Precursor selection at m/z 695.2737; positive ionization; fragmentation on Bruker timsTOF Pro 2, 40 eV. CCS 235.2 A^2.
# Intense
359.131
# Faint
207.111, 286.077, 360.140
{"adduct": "[2M+Na]+", "formula": "C13H19F3N4O3", "smiles": "CNC(=O)CC1(O)CCCN(Cc2nc(CC(F)(F)F)no2)C1"}
